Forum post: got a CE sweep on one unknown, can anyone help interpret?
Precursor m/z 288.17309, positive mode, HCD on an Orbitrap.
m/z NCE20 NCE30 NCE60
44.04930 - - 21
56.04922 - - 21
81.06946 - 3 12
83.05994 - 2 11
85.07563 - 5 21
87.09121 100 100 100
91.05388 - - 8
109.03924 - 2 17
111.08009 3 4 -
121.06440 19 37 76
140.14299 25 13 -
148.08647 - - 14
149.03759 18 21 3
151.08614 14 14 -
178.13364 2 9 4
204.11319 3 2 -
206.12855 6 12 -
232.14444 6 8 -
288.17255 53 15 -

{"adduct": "[M+H]+", "fragments": "149.03759 C4H9N2O2S+, 140.14299 C9H18N+, 87.09121 C4H11N2+, 85.07563 C4H9N2+, 83.05994 C4H7N2+, 81.06946 C6H9+, 56.04922 C3H6N+, 44.04930 C2H6N+", "formula": "C13H25N3O2S", "smiles": "O=S(=O)(N1CCNCC1)N1CCCCC1C1CCC1"}
